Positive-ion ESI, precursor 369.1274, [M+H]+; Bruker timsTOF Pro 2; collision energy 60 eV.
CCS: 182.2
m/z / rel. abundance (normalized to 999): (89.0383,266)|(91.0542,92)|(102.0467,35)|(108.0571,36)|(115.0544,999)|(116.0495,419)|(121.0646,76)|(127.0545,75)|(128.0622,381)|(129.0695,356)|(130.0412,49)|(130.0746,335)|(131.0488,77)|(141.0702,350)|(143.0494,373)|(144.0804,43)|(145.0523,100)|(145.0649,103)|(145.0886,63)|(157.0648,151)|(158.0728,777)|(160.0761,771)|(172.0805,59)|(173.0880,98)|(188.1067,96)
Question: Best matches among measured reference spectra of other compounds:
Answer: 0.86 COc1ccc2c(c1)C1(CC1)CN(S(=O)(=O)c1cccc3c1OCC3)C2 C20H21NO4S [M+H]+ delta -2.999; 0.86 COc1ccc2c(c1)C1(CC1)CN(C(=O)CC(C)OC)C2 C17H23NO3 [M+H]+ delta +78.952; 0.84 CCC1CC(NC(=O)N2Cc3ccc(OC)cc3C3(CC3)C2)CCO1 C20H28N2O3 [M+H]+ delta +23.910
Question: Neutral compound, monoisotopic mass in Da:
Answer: 368.1195
Question: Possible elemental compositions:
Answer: C20H20N2O3S (+1.8 ppm), C25H17FO2 (-3.1 ppm), C16H19F2N4O2P (-3.4 ppm), C11H25N6O2PS2 (-4.6 ppm); 115 CHNOPSFCl formulas within 10 ppm
Question: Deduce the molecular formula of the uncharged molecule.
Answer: C20H20N2O3S
Question: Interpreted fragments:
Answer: 160.0761 C10H10NO+, 158.0728 C11H10O+, 143.0494 C10H7O+, 141.0702 C11H9+, 129.0695 C10H9+, 128.0622 C10H8+, 116.0495 C8H6N+, 115.0544 C9H7+
Question: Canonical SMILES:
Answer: COc1ccc2c(c1)C1(CC1)CN(S(=O)(=O)c1cccc(C)c1C#N)C2
